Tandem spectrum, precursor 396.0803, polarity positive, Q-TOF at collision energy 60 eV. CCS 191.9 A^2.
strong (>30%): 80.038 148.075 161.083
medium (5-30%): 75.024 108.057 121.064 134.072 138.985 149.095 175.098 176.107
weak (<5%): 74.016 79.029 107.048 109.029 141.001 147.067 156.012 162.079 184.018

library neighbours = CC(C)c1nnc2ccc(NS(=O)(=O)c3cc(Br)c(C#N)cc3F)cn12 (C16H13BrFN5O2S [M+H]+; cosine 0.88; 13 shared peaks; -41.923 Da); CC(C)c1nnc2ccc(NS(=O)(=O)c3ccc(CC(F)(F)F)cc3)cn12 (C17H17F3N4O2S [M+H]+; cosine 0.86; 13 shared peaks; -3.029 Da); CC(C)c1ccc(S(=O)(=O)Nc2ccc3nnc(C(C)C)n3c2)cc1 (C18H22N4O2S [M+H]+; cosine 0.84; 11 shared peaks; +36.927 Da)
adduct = [M+H]+
candidate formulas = C15H17N5O4S2 (+2.1 ppm), C11H19ClN7O3PS (+8.6 ppm), C26H9N3O2 (+9.0 ppm), C14H22ClF4NOS2 (-9.4 ppm); 189 CHNOPSFCl formulas within 10 ppm
formula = C15H17N5O4S2
smiles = CC(C)c1nnc2ccc(NS(=O)(=O)c3ccc(S(N)(=O)=O)cc3)cn12
